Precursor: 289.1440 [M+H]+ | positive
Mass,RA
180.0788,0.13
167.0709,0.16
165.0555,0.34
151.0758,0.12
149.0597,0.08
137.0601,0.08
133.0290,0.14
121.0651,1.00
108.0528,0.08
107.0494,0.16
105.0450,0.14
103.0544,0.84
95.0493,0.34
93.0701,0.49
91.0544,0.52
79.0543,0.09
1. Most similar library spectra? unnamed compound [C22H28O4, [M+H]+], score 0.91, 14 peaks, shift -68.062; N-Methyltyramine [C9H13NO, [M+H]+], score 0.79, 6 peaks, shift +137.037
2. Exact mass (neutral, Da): 288.1362
3. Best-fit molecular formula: C17H20O4
4. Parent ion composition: C17H21O4+
5. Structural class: Phenylpropanoids and polyketides / Stilbenes
6. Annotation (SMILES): COc1cc(CCc2ccccc2O)cc(OC)c1OC
7. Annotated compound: Batatasin V
8. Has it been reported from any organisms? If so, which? Empetrum nigrum, Dioscorea preussii, Dioscorea floribunda
9. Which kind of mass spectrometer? Orbitrap ID-X
10. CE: NCE 60
